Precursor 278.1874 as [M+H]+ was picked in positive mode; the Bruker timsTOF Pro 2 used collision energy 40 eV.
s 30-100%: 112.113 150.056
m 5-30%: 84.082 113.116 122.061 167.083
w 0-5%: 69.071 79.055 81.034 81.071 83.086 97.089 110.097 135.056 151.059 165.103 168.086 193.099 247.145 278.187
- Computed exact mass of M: 277.1790
- Which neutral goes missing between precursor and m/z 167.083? C7H13N
- Assigned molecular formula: C15H23N3O2
- Report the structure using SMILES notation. C1CC(NC(=O)c2cc(C)nc(OC)c2)CC(C)N1C
- Identified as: N-(1,2-dimethylpiperidin-4-yl)-2-methoxy-6-methylpyridine-4-carboxamide
